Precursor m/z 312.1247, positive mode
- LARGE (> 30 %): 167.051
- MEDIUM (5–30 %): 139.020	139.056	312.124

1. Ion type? [M+H]+
2. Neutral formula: C15H18FNO5
3. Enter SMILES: Fc1cccc(C(=O)N2CCOC(CC(=O)O)C2)c1OCC
4. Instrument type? Bruker timsTOF Pro 2
5. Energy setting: 20 eV
6. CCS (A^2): 164.5
